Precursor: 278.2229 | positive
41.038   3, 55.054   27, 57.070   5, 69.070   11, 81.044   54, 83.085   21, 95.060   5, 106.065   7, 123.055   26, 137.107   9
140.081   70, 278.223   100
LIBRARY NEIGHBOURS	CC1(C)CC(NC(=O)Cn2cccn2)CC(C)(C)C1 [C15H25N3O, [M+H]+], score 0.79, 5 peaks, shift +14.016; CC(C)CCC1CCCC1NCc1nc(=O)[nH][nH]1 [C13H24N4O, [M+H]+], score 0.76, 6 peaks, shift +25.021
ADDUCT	[M+H]+
CANDIDATE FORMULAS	C16H27N3O (+0.8 ppm), C13H28FN3O2 (-3.4 ppm)
FORMULA	C16H27N3O
FRAGMENTS	140.081 C6H10N3O+, 123.055 C6H7N2O+, 106.065 C7H8N+, 95.060 C5H7N2+, 83.085 C6H11+, 81.044 C4H5N2+, 69.070 C5H9+, 55.054 C4H7+
GROUPS	amide, pyrazole
SMILES	CC1(C)CC(NC(=O)CCc2cn[nH]c2)CC(C)(C)C1
NAME	3-(1H-PYRAZOL-4-YL)-N-(3,3,5,5-TETRAMETHYLCYCLOHEXYL)PROPANAMIDE
INSTRUMENT	Orbitrap ID-X
COLLISION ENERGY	stepped or merged NCE 20/30/60
